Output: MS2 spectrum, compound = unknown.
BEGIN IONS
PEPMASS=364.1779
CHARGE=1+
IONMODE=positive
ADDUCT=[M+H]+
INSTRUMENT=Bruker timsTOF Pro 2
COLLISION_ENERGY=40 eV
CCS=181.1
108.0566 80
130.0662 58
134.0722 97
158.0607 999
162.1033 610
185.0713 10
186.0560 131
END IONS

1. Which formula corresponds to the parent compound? C20H21N5O2
2. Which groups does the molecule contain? amide; aniline nitrogen; benzene ring; pyridine; piperidine; pyrimidine
3. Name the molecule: 2-(2-oxo-1,2-dihydroquinolin-3-yl)-N-[1-(pyrimidin-2-yl)piperidin-3-yl]acetamide
4. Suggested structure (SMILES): O=C(Cc1cc2ccccc2[nH]c1=O)NC1CCCN(c2ncccn2)C1
